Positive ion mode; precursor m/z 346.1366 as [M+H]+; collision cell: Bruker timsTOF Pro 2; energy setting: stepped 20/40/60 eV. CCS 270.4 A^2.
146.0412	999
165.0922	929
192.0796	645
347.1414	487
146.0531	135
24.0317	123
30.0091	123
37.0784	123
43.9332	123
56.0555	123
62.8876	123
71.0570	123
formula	C18H17F2N3O2
precursor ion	C18H18F2N3O2+
fragments	30.0091 CH2O+
smiles	NC(=O)c1cc(NC(=O)c2ccc(N3CCCC3)c(F)c2)ccc1F
